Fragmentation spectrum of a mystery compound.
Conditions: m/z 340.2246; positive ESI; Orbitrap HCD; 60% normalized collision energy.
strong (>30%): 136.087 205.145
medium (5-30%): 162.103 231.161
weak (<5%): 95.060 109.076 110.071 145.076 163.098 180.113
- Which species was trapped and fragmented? [M+H]+
- Give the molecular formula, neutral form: C18H25N7
- Best-matching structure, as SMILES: Cc1ccc(N2CCN(c3nc(C)cc(N4CCCC4)n3)CC2)nn1
